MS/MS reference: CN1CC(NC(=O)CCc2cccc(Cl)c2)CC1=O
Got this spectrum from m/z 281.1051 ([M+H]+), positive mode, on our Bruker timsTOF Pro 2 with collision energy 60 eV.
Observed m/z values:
m/z,intensity
68.0496,0.03
70.0652,0.25
77.0386,0.03
98.0605,1.00
103.0547,0.07
125.0157,0.04
Collision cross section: 154.9
